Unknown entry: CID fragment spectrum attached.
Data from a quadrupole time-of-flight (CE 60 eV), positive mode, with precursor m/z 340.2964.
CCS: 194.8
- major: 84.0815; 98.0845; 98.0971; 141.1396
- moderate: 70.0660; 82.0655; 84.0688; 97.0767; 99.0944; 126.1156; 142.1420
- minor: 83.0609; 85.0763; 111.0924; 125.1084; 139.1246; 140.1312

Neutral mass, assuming [M+H]+: 340.2964 - 1.0073 = 339.2891 Da.
Formula: C19H37N3O2, +1.6 ppm, RDBE 3 (one of 5 candidates at 10 ppm).
Here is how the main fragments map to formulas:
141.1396 C8H17N2+, loss of C11H21NO2
98.0971 C6H12N+, loss of C13H26N2O2
98.0845 C5H10N2+, loss of C14H28NO2
97.0767 C5H9N2+, loss of C14H29NO2
84.0815 C5H10N+, loss of C14H28N2O2
84.0688 C4H8N2+, loss of C15H30NO2
70.0660 C4H8N+, loss of C15H30N2O2
Parts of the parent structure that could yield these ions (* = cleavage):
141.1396 *CN1CCN(C(C)C)CC1
98.0845 *CN1CCN(*)CC1
97.0767 *CN1CCN(*)CC1
84.0688 *N1CCN(*)CC1
Structure: CCC1(CC)C(NC(=O)CCN2CCN(C(C)C)CC2)CC1OC (C19H37N3O2).
